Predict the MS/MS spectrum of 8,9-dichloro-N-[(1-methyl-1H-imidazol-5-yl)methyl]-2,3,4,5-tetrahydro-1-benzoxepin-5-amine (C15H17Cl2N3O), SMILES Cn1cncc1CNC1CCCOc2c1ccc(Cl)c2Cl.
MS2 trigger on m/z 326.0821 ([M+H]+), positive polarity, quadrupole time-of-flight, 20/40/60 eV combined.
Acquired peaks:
83.060   999 / 95.061   56 / 115.055   26 / 144.057   25 / 145.065   126 / 158.977   31 / 179.026   45 / 180.034   109 / 181.029   26 / 215.003   67 / 326.083   950
CCS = 164.3
